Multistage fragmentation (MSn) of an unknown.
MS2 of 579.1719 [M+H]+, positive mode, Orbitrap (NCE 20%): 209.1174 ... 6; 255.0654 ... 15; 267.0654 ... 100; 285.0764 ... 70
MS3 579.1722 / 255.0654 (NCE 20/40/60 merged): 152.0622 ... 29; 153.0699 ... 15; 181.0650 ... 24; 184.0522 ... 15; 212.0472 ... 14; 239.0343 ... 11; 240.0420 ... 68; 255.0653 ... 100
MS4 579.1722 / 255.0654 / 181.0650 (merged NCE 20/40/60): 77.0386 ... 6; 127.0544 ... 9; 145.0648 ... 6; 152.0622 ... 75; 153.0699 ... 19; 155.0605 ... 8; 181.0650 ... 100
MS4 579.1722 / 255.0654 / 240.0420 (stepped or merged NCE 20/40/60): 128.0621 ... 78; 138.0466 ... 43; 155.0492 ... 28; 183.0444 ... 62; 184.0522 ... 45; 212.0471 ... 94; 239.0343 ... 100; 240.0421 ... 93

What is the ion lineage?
C27H31O14+, minus C12H20O10 gives C15H11O4+, minus CH3 gives C14H8O4+
1. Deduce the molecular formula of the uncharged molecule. C27H30O14
2. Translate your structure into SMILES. COc1c(CO)c(OC2OC(COC3OCC(O)C(O)C3O)C(O)C(O)C2O)cc2c1C(=O)c1ccccc1C2=O
3. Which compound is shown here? damnacanthol-3-O-beta-primeveroside
